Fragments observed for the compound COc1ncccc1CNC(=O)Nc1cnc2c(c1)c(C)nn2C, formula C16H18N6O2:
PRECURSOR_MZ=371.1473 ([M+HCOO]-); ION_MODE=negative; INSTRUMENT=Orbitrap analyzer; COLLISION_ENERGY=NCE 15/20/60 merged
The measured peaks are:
'325.1415' '100' C16H17N6O2-, '161.0831' '79' C8H9N4-, '146.0592' '51' C7H6N4-, '44.9979' '18', '105.0328' '15', '120.0562' '8' C6H6N3-, '163.0512' '5' C8H7N2O2-, '138.0668' '4' C6H8N3O-, '293.1156' '2' C15H13N6O-.
